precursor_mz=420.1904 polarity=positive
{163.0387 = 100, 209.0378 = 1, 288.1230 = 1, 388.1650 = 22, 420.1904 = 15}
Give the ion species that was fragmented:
[M+H]+
Monoisotopic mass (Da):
419.1845
State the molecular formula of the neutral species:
C24H25N3O4
What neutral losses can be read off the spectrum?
CH4O (methanol) to 388.1650
Moieties:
ester; amide; methoxy; benzene ring; piperidine
Structure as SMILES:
COC(=O)c1ccccc1C(=O)N1CCCC(Cc2nc(-c3ccccc3C)no2)C1
Instrument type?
Orbitrap ID-X
Energy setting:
NCE 20%
